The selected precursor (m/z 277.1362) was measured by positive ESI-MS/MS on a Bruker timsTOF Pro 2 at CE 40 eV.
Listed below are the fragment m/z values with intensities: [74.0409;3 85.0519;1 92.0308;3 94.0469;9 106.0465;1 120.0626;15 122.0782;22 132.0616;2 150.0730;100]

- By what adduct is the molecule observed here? [M+H]+
- What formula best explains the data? C12H18F2N2O3
- In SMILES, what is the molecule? O=C(NC1C2COCC21)C1COCCN1CC(F)F
